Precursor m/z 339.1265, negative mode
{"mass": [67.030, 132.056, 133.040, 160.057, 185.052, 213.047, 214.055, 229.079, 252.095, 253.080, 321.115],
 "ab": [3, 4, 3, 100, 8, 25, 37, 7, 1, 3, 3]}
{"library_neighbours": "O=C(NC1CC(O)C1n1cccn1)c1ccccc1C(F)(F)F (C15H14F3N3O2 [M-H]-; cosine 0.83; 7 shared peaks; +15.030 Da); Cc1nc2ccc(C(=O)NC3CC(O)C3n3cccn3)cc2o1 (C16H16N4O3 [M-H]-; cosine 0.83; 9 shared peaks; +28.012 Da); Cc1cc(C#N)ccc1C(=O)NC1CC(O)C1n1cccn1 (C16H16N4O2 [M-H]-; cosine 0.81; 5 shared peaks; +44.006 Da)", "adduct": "[M-H]-", "formula": "C18H17FN4O2", "groups": "amide; alcohol; benzene ring; pyridine; pyrazole; aryl fluoride", "smiles": "Cc1nc2cc(F)ccc2cc1C(=O)NC1CC(O)C1n1cccn1", "instrument": "Bruker timsTOF Pro 2", "collision_energy": "40 eV", "ccs": "179.4"}
